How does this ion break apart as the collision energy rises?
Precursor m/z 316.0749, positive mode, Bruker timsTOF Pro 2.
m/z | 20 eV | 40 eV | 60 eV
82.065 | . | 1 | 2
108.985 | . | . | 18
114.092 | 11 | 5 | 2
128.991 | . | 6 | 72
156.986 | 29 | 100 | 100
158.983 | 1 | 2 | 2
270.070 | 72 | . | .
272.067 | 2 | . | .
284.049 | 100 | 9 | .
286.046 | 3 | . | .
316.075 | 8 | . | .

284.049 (C13H12ClFNO3+) is most intense at low collision energy but is overtaken by 156.986 (C7H3ClFO+) at high collision energy.
1. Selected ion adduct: [M+H]+
2. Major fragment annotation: 284.049 C13H12ClFNO3+, 270.070 C13H14ClFNO2+, 156.986 C7H3ClFO+, 128.991 C6H3ClF+, 114.092 C6H12NO+
3. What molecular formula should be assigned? C14H15ClFNO4
4. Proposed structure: COCC1(C(=O)O)CCCN1C(=O)c1ccc(Cl)cc1F
